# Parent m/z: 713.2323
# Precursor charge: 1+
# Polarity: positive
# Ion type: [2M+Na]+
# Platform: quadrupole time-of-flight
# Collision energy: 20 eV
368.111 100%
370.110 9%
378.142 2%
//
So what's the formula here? C16H21F2NO3S
